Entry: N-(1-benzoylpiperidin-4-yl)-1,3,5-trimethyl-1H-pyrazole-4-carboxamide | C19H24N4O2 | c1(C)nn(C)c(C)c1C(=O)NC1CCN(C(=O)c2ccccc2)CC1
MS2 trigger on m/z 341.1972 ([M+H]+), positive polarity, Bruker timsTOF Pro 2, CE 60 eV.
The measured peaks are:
mass=77.039, height=15; mass=79.055, height=3; mass=81.070, height=2; mass=105.034, height=9; mass=137.072, height=100
CCS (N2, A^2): 183.3
